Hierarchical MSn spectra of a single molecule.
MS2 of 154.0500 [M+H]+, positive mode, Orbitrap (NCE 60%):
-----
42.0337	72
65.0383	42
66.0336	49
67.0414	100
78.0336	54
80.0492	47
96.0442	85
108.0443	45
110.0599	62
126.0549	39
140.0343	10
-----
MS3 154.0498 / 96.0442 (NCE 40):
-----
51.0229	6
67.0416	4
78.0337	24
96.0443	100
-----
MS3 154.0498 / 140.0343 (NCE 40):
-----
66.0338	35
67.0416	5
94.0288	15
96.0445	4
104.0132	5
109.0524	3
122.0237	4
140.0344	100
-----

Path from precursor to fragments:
C7H8NO3+, minus C2H2O2 gives C5H6NO+
C7H8NO3+, minus CH2 gives C6H6NO3+
Formula: C7H7NO3
Smiles: Cn1ccc(C(=O)O)cc1=O
